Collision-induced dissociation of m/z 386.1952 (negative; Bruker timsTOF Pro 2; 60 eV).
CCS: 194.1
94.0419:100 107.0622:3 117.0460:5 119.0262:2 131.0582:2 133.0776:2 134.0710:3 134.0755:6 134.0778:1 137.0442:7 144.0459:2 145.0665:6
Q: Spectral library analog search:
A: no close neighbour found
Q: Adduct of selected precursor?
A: [M-H]-
Q: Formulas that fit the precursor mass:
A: C18H25N7O3 (+1.5 ppm), C23H27F2NO2 (+3.9 ppm), C13H31F2N7S2 (-6.6 ppm), C23H25N5O (-8.9 ppm); 62 CHNOPSFCl formulas within 10 ppm
Q: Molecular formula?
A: C18H25N7O3
Q: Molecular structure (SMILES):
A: COCCN1C(=O)CC(CNc2cncc(C(N)=O)n2)C1c1cnn(C)c1C
